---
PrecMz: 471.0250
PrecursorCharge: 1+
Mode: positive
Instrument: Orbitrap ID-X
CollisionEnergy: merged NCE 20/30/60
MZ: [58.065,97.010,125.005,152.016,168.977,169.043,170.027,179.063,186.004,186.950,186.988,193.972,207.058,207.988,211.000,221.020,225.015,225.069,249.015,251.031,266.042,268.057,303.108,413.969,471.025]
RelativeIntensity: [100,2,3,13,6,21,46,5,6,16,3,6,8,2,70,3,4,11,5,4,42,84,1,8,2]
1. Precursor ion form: [M+H]+
2. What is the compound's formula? C16H19BrN6O2S2
3. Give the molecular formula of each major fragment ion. 268.057 C11H14N3OS2+; 211.000 C8H7N2OS2+; 58.065 C3H8N+
4. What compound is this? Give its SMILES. Cn1ncc(Br)c1C(=O)NC(=S)Nc1sc2c(c1C(N)=O)CCN(CC)C2
